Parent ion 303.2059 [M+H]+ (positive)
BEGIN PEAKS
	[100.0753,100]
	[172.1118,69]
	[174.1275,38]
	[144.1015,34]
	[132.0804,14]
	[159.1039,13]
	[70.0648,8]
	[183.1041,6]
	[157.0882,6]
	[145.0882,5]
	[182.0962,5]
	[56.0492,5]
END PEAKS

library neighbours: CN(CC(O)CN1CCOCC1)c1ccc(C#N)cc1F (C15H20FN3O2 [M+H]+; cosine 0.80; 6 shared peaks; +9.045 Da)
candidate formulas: C13H27ClN6 (+0.2 ppm), C13H26F4N2O (+1.6 ppm), C18H26N2O2 (-2.7 ppm); 6 CHNOPSFCl formulas within 5 ppm
formula: C18H26N2O2
groups: alcohol; tertiary amine; benzene ring; indole; morpholine
smiles: Cc1ccc2c(c1)c(C)c(C)n2CC(O)CN1CCOCC1
instrument: Orbitrap ID-X
collision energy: NCE 60
